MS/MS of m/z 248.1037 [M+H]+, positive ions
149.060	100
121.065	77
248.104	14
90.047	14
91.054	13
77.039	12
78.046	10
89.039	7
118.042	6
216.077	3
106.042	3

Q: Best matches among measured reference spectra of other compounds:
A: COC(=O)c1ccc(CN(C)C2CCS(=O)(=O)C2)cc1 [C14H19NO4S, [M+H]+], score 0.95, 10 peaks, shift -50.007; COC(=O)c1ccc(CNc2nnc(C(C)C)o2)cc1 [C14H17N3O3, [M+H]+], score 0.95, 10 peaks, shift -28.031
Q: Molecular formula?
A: C12H13N3O3
Q: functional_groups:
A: ester, methoxy, benzene ring
Q: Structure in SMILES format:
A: COC(=O)c1ccc(CNc2nnc(C)o2)cc1
Q: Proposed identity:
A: methyl 4-{[(5-methyl-1,3,4-oxadiazol-2-yl)amino]methyl}benzoate
Q: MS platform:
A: Bruker timsTOF Pro 2
Q: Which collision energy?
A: stepped 20/40/60 eV
Q: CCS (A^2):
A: 157.3
